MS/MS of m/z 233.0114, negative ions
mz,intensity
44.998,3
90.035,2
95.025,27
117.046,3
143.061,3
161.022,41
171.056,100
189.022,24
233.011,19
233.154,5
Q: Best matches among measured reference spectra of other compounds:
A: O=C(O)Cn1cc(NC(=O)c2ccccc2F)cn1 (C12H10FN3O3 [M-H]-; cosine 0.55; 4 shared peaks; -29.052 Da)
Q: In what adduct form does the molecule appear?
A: [M-H]-
Q: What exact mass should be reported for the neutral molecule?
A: 234.0196
Q: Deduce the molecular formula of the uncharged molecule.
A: C11H7ClN2O2
Q: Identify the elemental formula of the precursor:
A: C11H6ClN2O2-
Q: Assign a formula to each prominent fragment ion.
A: 189.022 C10H6ClN2-, 95.025 C4H3N2O-
Q: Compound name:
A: 6-(2-chlorophenyl)pyrimidine-4-carboxylic acid
Q: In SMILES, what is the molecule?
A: c1(-c2ccccc2Cl)cc(C(=O)O)ncn1
Q: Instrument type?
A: Orbitrap ID-X, MSn scans merged into one pseudo-MS2
Q: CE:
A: merged NCE 15/20/40/60
